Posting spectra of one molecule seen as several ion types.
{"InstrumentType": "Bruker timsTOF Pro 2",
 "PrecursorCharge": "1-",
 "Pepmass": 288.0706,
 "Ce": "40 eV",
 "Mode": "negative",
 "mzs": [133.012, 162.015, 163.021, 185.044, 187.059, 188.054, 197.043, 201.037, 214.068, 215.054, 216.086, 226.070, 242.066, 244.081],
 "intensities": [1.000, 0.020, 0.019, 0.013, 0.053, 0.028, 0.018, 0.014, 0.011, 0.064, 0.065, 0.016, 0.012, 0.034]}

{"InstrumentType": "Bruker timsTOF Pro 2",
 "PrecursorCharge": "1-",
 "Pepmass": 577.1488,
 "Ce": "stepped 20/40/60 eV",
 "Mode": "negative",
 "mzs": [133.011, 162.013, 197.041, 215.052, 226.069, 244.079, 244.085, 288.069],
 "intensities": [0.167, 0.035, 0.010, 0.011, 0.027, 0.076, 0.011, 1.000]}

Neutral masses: 289.0779 from 288.0706 as [M-H]-; 289.0780 from 577.1488 as [2M-H]-.
- Which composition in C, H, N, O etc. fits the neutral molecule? C15H15NO3S
- Major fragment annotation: from the [M-H]- precursor, 244.081 C14H14NOS-, 216.086 C13H14NS-, 215.054 C13H11OS-, 133.012 C8H5S-
- Molecule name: 1-(1-benzothiophene-3-carbonyl)piperidine-4-carboxylic acid
- Suggested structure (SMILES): O=C(O)C1CCN(C(=O)c2csc3ccccc23)CC1
